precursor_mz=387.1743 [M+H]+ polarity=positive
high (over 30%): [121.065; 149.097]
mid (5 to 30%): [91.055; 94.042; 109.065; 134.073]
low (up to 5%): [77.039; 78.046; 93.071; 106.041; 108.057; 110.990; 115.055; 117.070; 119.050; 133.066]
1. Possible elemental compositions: C21H26N2O3S (+1.6 ppm), C18H24F6O2 (-2.7 ppm), C19H28FO5P (+3.1 ppm); 99 CHNOPSFCl formulas within 10 ppm
2. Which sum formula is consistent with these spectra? C21H26N2O3S
3. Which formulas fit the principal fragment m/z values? 149.097 C10H13O+; 134.073 C9H10O+; 121.065 C8H9O+; 109.065 C7H9O+; 94.042 C6H6O+; 91.055 C7H7+; 77.039 C6H5+
4. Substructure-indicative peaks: 77.039 = phenyl
5. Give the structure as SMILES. c1cc(C(C)(C)C(=O)N2CCC(NC(=O)c3ccsc3)CC2)ccc1OC
6. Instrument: Bruker timsTOF Pro 2
7. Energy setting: 60 eV
8. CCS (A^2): 194.2
